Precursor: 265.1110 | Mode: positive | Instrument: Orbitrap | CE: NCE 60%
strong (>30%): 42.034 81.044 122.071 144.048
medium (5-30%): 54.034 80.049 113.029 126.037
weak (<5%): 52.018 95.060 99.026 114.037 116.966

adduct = [M]+
precursor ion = C12H17N4OS+
fragments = 144.048 C6H10NOS+; 126.037 C6H8NS+; 122.071 C6H8N3+; 113.029 C5H7NS+
formula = C12H17N4OS+
smiles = Cc1ncc(C[n+]2csc(CCO)c2C)c(N)n1
name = thiamine
